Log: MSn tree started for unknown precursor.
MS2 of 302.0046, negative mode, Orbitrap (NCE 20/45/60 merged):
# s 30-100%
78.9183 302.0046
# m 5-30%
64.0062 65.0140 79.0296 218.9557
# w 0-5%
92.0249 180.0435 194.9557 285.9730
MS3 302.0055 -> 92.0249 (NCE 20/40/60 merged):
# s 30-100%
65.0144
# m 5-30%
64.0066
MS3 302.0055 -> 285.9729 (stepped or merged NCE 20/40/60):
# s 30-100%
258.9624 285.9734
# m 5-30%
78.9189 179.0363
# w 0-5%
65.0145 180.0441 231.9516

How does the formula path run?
C12H9BrN5- -(CH4)-> C11H5BrN5-
1. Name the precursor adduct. [M-H]-
2. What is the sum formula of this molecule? C12H10BrN5
3. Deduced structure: CNc1ncnc2c1cnn2-c1cccc(Br)c1
